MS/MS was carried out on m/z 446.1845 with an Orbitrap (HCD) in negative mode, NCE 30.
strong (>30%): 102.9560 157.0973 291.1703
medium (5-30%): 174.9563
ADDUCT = [M+Cl]-
FORMULA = C23H29N3O4
PRECURSOR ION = C23H29ClN3O4-
GROUPS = methoxy, urea, carbamate, benzene ring
SMILES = COc1ccc(CCNC(=O)NC2CCCC(OC(=O)Nc3ccccc3)C2)cc1
